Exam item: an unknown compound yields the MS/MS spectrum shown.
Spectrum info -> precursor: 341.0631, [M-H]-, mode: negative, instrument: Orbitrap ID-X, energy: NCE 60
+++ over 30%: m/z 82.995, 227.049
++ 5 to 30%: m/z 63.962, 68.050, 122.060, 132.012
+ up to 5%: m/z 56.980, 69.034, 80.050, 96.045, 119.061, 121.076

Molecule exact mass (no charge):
342.0708
Peak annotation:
227.049 C9H11N2O3S-; 82.995 C4H3S-; 63.962 O2S-
Determine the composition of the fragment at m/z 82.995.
C4H3S-
Precursor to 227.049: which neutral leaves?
C5H6OS
Molecular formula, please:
C14H18N2O4S2
What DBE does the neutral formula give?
7
Structural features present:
sulfonamide, thiophene
In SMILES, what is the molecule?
Cc1noc(C)c1S(=O)(=O)NC1(c2cccs2)CCOCC1
